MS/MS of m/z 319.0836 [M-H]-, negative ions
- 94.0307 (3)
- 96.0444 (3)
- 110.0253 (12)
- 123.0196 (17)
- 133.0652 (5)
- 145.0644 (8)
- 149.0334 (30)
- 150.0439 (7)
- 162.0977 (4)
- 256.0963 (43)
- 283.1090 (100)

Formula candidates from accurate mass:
C8H18ClFN4O6 (+3.1 ppm), C11H23Cl2FN2OS (+5.2 ppm), C16H17ClN2O3 (-5.9 ppm), C10H17N4O6P (+7.2 ppm); 72 CHNOPSFCl formulas within 10 ppm
What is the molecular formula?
C16H17ClN2O3
Fragmentation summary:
283.1090 C16H15N2O3-, 256.0963 C15H14NO3-, 149.0334 C7H5N2O2-
Which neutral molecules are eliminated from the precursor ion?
ClH (hydrogen chloride) to 283.1090
Annotated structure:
Cc1noc(Cl)c1CC(=O)NCC1CCOc2ccccc21
Which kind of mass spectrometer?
Bruker timsTOF Pro 2
Energy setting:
20/40 eV combined
Collision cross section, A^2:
174.0
